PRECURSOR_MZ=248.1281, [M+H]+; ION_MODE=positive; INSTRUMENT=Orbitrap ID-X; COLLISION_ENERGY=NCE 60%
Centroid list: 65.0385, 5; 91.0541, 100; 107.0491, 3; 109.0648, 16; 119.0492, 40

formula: C14H17NO3
groups: carboxylic acid, amide, benzene ring, piperidine
name: 1-(2-METHYLBENZOYL)PIPERIDINE-2-CARBOXYLIC ACID
smiles: Cc1ccccc1C(=O)N1CCCCC1C(=O)O
